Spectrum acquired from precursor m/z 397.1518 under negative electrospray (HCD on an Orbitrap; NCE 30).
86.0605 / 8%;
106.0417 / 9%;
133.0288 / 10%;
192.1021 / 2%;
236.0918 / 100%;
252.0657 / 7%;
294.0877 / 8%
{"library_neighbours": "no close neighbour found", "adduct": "[M-H]-", "candidate_formulas": "C20H22N4O5 (+0.1 ppm), C9H26F3N8O2PS (+0.4 ppm), C21H26N4S2 (-2.0 ppm), C21H29ClFO2P (+3.3 ppm); 60 CHNOPSFCl formulas within 5 ppm", "formula": "C20H22N4O5", "fragments": "294.0877 C16H12N3O3-; 236.0918 C12H14NO4-; 86.0605 C4H8NO-", "smiles": "CN(C)C(=O)COC(=O)Cc1ccc(OC(=O)c2ccc(N=C(N)N)cc2)cc1", "name": "Camostat Mesilate"}
